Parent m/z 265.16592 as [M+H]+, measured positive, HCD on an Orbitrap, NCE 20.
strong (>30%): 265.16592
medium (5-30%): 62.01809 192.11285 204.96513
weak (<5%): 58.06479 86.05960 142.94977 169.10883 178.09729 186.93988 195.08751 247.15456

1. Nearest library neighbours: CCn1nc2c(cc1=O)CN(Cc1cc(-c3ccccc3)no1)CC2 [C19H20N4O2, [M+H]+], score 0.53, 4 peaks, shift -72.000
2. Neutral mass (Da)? 264.1586
3. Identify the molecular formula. C13H20N4O2
4. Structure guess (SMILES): CN(C)C(=O)Cn1cc(NC(=O)C2CC2(C)C)cn1
